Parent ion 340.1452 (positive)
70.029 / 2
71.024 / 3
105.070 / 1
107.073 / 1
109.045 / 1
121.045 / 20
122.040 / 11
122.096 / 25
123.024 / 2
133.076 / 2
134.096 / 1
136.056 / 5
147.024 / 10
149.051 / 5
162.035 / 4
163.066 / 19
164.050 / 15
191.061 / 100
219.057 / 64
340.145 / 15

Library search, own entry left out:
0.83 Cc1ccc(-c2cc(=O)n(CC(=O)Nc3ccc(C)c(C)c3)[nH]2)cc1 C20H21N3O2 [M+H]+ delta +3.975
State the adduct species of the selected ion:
[M+H]+
Give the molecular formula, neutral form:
C19H18FN3O2
Which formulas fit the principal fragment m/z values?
219.057 C11H8FN2O2+; 191.061 C10H8FN2O+; 122.096 C8H12N+
What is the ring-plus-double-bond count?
12
Structure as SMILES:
Cc1ccc(C)c(NC(=O)Cn2[nH]c(-c3ccc(F)cc3)cc2=O)c1
Name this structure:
N-(2,5-DIMETHYLPHENYL)-2-[3-(4-FLUOROPHENYL)-5-OXO-2,5-DIHYDRO-1H-PYRAZOL-1-YL]ACETAMIDE
MS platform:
Orbitrap ID-X
Which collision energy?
merged NCE 20/30/60
